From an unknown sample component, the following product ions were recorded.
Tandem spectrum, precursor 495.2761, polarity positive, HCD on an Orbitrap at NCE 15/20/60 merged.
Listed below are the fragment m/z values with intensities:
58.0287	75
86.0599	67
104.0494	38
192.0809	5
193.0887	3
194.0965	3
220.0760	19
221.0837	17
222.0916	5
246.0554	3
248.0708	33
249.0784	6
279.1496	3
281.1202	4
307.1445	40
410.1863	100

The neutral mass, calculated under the [M+H]+ assumption, is 495.2761 - 1.0073 = 494.2688 Da.
There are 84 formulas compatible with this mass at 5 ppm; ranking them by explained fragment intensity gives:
C31H34N4O2 +1.3 ppm, 100%
C23H36ClFN8O +0.7 ppm, 97%
C22H36FN8O2P +1.1 ppm, 92%
C28H35FN4O3 -1.0 ppm, 76%
Given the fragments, C31H34N4O2 is the most plausible formula (+1.3 ppm; RDBE 17).
Fragment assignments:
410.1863 C26H24N3O2+, loss of piperidine (C5H11N)
248.0708 C16H10NO2+, loss of C15H25N3
104.0494 C7H6N+, loss of C24H29N3O2
86.0599 C4H8NO+, loss of C27H27N3O
58.0287 C2H4NO+, loss of C29H31N3O
Structure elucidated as c1(C(=Nc2ccc(CN3CCCCC3)cc2)c2c(O)[nH]c3cc(C(=O)N(C)CC)ccc23)ccccc1; its formula is C31H34N4O2.
Stereochemistry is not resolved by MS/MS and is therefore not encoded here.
